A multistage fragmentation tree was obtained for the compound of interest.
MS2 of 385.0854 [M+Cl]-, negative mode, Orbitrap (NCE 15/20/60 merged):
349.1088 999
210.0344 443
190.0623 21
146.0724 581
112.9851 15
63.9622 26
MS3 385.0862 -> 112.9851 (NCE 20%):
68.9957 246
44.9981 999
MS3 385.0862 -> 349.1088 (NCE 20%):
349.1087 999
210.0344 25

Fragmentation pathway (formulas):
C14H18ClN6O3S- -(ClH)-> C14H17N6O3S-
{"formula": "C14H18N6O3S", "smiles": "c1c(NS(=O)(=O)c2cnc3c(c2)c(C)nn3C)cnn1CCOC"}
